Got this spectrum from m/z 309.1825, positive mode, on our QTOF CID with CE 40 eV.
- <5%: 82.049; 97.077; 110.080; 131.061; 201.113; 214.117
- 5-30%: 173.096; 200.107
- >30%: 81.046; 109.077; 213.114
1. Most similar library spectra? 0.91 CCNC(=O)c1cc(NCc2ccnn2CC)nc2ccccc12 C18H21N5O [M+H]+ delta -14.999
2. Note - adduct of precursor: [M+H]+
3. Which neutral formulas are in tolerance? C19H23F3 (+0.1 ppm), C17H20N6 (+0.9 ppm), C11H25ClN6O2 (+8.0 ppm); 22 CHNOPSFCl formulas within 10 ppm
4. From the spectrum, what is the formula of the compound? C17H20N6
5. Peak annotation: 213.114 C12H13N4+, 200.107 C11H12N4+, 173.096 C10H11N3+, 109.077 C6H9N2+, 81.046 C4H5N2+
6. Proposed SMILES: CCn1cc(CNc2cccc(-c3nc(C4CC4)n[nH]3)c2)cn1
7. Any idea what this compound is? 3-(3-cyclopropyl-1H-1,2,4-triazol-5-yl)-N-[(1-ethyl-1H-pyrazol-4-yl)methyl]aniline
